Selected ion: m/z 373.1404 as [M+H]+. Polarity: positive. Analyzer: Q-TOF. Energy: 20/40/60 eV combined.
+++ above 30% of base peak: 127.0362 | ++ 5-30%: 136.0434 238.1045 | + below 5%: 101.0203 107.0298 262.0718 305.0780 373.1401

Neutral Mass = 372.1319
Formula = C17H22F2N2O3S
Groups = urea, benzene ring, aryl fluoride
Smiles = O=C(N1CCS(=O)(=O)CC1)N(Cc1c(F)cccc1F)C1CCCC1
Name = N-cyclopentyl-N-[(2,6-difluorophenyl)methyl]-1,1-dioxo-1lambda6-thiomorpholine-4-carboxamide
